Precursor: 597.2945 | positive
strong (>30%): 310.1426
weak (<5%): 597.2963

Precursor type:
[2M+Na]+
What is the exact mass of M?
287.1521
Determine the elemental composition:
C17H21NO3
Instrument:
Bruker timsTOF Pro 2
Collision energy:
20 eV
CCS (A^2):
227.9
